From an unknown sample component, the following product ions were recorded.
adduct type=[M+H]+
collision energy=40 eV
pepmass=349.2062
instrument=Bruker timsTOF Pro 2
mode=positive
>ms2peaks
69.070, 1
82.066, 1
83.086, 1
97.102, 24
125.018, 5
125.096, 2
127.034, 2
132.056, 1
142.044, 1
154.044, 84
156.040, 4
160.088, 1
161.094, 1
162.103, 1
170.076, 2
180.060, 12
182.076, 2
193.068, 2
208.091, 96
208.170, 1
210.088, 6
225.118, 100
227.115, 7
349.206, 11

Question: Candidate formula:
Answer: C18H28N4OS
Question: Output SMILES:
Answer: CSc1ccc(N2CCC(NC(=O)CC3CCCCC3)CC2)nn1
